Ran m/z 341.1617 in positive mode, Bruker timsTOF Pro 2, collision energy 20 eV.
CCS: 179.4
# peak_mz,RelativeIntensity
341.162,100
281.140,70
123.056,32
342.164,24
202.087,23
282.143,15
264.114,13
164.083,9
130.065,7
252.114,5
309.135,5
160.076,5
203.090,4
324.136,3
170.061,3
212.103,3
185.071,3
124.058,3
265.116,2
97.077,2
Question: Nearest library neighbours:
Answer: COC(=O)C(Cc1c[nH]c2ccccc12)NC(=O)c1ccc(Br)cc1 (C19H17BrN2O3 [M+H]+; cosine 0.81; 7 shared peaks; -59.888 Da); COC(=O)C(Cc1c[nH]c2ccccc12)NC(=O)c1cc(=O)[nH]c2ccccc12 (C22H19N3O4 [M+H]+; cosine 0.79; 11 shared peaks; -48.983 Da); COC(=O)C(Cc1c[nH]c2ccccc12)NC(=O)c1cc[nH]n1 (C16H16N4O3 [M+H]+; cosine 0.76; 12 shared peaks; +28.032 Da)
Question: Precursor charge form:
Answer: [M+H]+
Question: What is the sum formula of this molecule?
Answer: C18H20N4O3
Question: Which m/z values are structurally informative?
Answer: 130.065 = indolylmethyl (quinolinium)
Question: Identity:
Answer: methyl 2-[(1,3-dimethyl-1H-pyrazol-5-yl)formamido]-3-(1H-indol-3-yl)propanoate
Question: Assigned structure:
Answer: COC(=O)C(Cc1c[nH]c2ccccc12)NC(=O)c1cc(C)nn1C
